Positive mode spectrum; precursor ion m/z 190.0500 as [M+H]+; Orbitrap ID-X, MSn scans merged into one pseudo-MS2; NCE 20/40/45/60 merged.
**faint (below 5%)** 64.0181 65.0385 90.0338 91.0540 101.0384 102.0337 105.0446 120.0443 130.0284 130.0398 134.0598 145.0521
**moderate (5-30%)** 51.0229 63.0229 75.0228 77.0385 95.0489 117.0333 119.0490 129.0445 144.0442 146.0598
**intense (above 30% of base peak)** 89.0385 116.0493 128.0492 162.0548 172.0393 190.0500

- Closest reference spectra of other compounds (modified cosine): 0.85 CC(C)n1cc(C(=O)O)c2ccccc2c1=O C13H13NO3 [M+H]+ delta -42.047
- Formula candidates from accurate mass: C10H7NO3 (+0.7 ppm), C8H9F2NS (+1.8 ppm), C5H10F3NOS (-4.2 ppm)
- Give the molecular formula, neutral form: C10H7NO3
- Formula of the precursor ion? C10H8NO3+
- Characteristic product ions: 77.0385 = phenyl
- Chemical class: Isoquinolines and derivatives
- Compound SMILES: O=C(O)c1c[nH]c(=O)c2ccccc12
